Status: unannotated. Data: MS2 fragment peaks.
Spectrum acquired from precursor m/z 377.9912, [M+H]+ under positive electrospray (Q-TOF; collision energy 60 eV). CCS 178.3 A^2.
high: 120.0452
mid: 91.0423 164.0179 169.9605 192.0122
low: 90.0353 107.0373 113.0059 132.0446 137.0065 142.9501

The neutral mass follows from [M+H]+ as 377.9912 - 1.0073 = 376.9839 Da.
The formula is C15H12BrN3O2S (+1.5 ppm, RDBE 11).
Given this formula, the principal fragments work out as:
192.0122 C9H6NO2S+, loss of C6H7BrN2
169.9605 C6H5BrN+, loss of C9H8N2O2S
164.0179 C8H6NOS+, loss of C7H7BrN2O
120.0452 C7H6NO+, loss of C8H7BrN2OS
91.0423 C6H5N+, loss of C9H8BrN2O2S
90.0353 C6H4N+, loss of C9H9BrN2O2S
Each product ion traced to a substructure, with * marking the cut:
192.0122 *C(=O)c1csc(-c2ccc(C)o2)n1
169.9605 *c1ncc(Br)cc1C
164.0179 *c1csc(-c2ccc(C)o2)n1
91.0423 *c1cnc(*)c(C)c1
Name: N-(5-bromo-3-methylpyridin-2-yl)-2-(5-methylfuran-2-yl)-1,3-thiazole-4-carboxamide; Formula: C15H12BrN3O2S; SMILES: Cc1ccc(-c2nc(C(=O)Nc3ncc(Br)cc3C)cs2)o1
